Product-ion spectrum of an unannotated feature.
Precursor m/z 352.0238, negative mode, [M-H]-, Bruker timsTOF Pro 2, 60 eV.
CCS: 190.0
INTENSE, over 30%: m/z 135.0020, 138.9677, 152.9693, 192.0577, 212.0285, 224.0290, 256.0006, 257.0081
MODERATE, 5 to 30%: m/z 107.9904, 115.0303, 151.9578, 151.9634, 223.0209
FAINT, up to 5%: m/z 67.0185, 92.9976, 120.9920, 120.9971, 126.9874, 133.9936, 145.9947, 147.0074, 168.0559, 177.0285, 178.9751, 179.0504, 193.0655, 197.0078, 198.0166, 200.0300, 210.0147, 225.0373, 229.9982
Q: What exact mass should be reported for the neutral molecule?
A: 353.0293
Q: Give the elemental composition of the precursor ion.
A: C17H10N3O2S2-
Q: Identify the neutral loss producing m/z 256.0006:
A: C5H4O2
Q: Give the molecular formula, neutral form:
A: C17H11N3O2S2
Q: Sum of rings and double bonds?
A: 14
Q: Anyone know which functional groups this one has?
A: amide, pyridine, furan, thiophene, thiazole
Q: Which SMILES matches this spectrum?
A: O=C(Nc1sc(-c2cccnc2)nc1-c1cccs1)c1ccco1
